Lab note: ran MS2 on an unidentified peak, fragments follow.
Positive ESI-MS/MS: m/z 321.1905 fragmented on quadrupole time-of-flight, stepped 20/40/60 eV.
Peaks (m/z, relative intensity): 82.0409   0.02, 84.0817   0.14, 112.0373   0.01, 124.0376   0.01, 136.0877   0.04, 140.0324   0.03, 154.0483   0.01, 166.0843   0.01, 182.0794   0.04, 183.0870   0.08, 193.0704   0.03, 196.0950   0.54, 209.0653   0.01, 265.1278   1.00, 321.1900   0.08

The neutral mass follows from [M+H]+ as 321.1905 - 1.0073 = 320.1832 Da.
Formula: C14H23F3N4O, +2.6 ppm, RDBE 4 (one of 20 candidates at 10 ppm).
Main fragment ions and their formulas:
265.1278 C10H16F3N4O+, loss of butene (C4H8)
196.0950 C8H13F3NO+, loss of C6H11N3
182.0794 C7H11F3NO+, loss of C7H13N3
84.0817 C5H10N+, loss of C9H14F3N3O
The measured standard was 4-[(1-tert-butyl-1H-1,2,4-triazol-5-yl)methyl]-2,2-dimethyl-6-(trifluoromethyl)morpholine (C14H23F3N4O), SMILES CC(C)(C)n1ncnc1CN1CC(C(F)(F)F)OC(C)(C)C1.
